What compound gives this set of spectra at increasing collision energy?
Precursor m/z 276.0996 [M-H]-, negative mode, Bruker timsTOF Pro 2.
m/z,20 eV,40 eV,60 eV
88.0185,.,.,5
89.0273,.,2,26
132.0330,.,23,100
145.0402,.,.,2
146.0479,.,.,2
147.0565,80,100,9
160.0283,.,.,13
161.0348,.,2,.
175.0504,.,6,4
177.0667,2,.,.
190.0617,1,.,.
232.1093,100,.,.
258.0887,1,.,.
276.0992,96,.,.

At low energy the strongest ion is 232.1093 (C12H14N3O2-), but at high energy 132.0330 (C7H4N2O-) outgrows it.
formula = C13H15N3O4
smiles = CCC(NC(=O)c1ccc2[nH]c(=O)n(C)c2c1)C(=O)O
